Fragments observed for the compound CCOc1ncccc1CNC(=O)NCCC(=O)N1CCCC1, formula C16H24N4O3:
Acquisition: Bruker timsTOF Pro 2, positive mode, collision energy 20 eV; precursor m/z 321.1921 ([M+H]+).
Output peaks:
high [over 30%]: 136.0766 [C8H10NO+], 143.1187 [C7H15N2O+], 169.0979 [C8H13N2O2+]
mid [5 to 30%]: 126.0922 [C7H12NO+], 153.1029 [C8H13N2O+], 250.1190 [C12H16N3O3+], 321.1932 [C16H25N4O3+]
low [up to 5%]: 72.0811 [C4H10N+], 108.0450 [C6H6NO+]
